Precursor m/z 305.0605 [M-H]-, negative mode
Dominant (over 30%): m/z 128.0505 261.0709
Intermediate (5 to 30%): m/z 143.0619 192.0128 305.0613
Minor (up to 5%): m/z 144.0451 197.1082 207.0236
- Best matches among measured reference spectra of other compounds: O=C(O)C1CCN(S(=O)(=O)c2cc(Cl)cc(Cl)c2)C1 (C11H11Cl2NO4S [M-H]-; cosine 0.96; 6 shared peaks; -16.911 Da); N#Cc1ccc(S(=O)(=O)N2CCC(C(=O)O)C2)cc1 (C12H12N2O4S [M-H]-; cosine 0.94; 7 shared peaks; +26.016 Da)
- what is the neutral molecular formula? C14H14N2O4S
- Annotation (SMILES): O=C(O)C1CCN(S(=O)(=O)c2cccc3cnccc23)C1
- Which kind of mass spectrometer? Bruker timsTOF Pro 2
- Collision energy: 20/40/60 eV combined
- Collision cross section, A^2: 166.8
